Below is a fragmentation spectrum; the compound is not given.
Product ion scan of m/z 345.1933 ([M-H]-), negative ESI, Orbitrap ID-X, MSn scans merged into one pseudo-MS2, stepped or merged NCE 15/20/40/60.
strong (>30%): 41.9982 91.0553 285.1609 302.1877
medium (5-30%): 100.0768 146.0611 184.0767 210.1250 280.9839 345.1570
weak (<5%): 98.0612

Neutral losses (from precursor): CHNO (isocyanic acid) to 302.1877
Anyone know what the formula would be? C18H26N4O3
Please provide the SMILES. NC(=O)NC(Cc1ccccc1)C(=O)NCC1CN2CCCC2CO1
